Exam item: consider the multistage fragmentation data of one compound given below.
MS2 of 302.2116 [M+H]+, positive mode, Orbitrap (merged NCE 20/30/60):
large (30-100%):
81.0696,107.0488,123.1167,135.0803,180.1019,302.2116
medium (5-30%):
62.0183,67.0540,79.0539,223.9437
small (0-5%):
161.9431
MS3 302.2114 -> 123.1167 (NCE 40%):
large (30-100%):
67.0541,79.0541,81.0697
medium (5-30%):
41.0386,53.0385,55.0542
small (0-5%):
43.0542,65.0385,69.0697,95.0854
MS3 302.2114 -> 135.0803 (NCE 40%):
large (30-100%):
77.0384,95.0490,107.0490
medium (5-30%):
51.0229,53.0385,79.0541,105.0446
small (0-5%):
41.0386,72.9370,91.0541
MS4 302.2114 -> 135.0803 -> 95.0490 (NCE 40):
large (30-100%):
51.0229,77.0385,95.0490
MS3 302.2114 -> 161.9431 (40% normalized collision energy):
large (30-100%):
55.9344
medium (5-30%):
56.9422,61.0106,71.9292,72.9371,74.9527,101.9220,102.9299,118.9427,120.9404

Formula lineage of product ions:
C19H28NO2+ -(C10H13NO2)-> C9H15+
C19H28NO2+ -(C10H17NO)-> C9H11O+ -(C3H4)-> C6H7O+
Formula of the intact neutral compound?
C19H27NO2
Annotation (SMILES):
CCC(Oc1ccccc1)C(=O)NC(C)C1CC2CCC1C2
